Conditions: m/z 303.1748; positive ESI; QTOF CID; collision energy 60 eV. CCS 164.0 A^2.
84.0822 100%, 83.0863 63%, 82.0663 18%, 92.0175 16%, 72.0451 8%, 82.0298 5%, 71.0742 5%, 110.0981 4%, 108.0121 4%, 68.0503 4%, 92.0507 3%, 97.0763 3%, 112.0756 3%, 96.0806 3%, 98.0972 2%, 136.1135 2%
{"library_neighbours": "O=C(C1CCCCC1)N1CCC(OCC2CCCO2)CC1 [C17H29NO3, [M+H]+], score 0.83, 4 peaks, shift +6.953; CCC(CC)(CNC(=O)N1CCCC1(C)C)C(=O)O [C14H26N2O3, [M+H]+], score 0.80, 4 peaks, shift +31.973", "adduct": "[M+H]+", "candidate_formulas": "C14H24ClFN4 (+0.6 ppm), C22H22O (+1.5 ppm), C14H23F5O (+2.0 ppm), C14H26N2O3S (+3.7 ppm), C9H24F2N6OS (-8.3 ppm); 21 CHNOPSFCl formulas within 10 ppm", "formula": "C14H26N2O3S", "precursor_ion": "C14H27N2O3S+", "fragments": "110.0981 C7H12N+; 92.0175 C2H6NOS+; 84.0822 C5H10N+; 83.0863 C6H11+; 82.0663 C5H8N+; 82.0298 C4H4NO+; 72.0451 C3H6NO+; 71.0742 C4H9N+", "diagnostic_ions": "84.0822 = tetrahydropyridinium (piperidine type)", "smiles": "N(C)(C)S(=O)(=O)C1CCCN(C(=O)C(C)(C)C(=C)C)C1"}
